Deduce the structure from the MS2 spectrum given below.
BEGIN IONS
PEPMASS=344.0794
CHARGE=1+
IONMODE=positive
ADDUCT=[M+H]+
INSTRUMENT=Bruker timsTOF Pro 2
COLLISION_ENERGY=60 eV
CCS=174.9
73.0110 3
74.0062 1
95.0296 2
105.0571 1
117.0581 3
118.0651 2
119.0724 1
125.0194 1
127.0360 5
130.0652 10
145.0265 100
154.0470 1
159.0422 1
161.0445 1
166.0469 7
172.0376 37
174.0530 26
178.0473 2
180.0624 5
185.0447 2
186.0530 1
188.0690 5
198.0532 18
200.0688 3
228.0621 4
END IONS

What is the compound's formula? C13H12F3N5OS. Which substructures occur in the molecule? lactam, thioether, benzene ring, trifluoromethyl. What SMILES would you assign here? Cn1nnnc1SC1CCN(c2ccc(C(F)(F)F)cc2)C1=O. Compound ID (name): 3-[(1-methyl-1H-1,2,3,4-tetrazol-5-yl)sulfanyl]-1-[4-(trifluoromethyl)phenyl]pyrrolidin-2-one.
